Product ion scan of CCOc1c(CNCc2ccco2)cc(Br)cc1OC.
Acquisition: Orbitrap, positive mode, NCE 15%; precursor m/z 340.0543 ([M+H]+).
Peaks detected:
DOMINANT [30-100%]: [81.0333, 243.0015]
INTERMEDIATE [5-30%]: [136.0518, 214.9703, 323.0275, 340.0538]
MINOR [0-5%]: [109.0647, 164.0832]
